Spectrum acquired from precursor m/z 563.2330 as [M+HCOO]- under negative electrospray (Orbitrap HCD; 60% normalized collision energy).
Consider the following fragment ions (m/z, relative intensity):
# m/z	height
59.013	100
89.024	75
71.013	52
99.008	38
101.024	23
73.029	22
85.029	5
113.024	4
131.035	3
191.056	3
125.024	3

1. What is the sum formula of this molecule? C24H38O12
2. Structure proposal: CC(=O)C=C=C1C(C)(C)CC(O)CC1(C)OC1OC(COC2OCC(O)(CO)C2O)C(O)C(O)C1O
